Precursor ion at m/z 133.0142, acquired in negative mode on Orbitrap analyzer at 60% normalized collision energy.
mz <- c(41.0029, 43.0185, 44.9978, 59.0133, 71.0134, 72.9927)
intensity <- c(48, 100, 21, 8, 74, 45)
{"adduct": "[M-H]-", "neutral_mass": "134.0215", "formula": "C4H6O5", "neutral_losses": "C2H4O2 (acetic acid) to 72.9927", "diagnostic_ions": "59.0133 = acetate or sugar cross-ring ion", "groups": "carboxylic acid; alcohol", "name": "malic acid", "smiles": "O=C(O)CC(O)C(=O)O", "reported_from": "Vaccinium macrocarpon, Caenorhabditis elegans, Rheum rhabarbarum and others"}
